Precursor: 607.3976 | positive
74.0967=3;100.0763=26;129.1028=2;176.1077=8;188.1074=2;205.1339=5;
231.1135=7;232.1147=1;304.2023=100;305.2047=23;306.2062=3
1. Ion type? [2M+H]+
2. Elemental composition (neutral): C17H25N3O2
3. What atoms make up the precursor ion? C34H51N6O4+
4. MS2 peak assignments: 304.2023 C17H26N3O2+; 176.1077 C11H14NO+; 100.0763 C5H10NO+
5. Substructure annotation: lactam, urea, benzene ring
6. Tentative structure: CC(C)N(C)C(=O)NCC1CC(=O)N(C)C1c1ccccc1
7. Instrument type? Bruker timsTOF Pro 2
8. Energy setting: 20/40/60 eV combined
9. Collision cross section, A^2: 253.8
